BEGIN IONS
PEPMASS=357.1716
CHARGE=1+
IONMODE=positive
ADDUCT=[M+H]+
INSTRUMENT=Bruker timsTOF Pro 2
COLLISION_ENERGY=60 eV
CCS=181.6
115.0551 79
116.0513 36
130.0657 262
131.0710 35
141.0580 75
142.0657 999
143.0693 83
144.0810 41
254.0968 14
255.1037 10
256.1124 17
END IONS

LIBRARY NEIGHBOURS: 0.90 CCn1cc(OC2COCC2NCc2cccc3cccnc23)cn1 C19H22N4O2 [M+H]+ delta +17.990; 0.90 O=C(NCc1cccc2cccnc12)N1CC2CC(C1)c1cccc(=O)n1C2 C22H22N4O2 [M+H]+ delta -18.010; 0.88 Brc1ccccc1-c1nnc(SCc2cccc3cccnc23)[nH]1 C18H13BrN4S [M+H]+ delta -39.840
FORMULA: C22H20N4O
FRAGMENTS: 142.0657 C10H8N+, 130.0657 C9H8N+, 115.0551 C9H7+
SMILES: Cc1nnc(C2Cc3ccccc3CN2Cc2cccc3cccnc23)o1
